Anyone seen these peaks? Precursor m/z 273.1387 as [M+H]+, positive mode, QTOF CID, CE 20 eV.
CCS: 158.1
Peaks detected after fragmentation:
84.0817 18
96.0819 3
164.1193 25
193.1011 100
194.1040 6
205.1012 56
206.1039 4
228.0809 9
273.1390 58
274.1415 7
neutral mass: 272.1307
precursor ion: C11H21N4O2S+
fragments: 228.0809 C9H14N3O2S+, 205.1012 C8H17N2O2S+, 193.1011 C7H17N2O2S+, 164.1193 C9H14N3+, 84.0817 C5H10N+
neutral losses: C2H7N (dimethylamine or ethylamine) to 228.0809
diagnostic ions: 84.0817 = tetrahydropyridinium (piperidine type)
formula: C11H20N4O2S
rdbe: 4
groups: tertiary amine, sulfonamide, piperidine, imidazole
smiles: C1(S(=O)(=O)N(C)C)CCCN(Cc2ncc[nH]2)C1
